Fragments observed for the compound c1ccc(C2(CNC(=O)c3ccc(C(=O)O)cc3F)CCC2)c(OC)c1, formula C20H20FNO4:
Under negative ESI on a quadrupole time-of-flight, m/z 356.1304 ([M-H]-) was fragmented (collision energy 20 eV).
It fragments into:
356.131 (100, C20H19FNO4-), 312.141 (88, C19H19FNO2-), 292.135 (27), 117.022 (7, C7H3NO-), 95.031 (3, C6H4F-), 280.114 (2, C18H15FNO-), 131.038 (2, C8H5NO-)
CCS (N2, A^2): 193.0
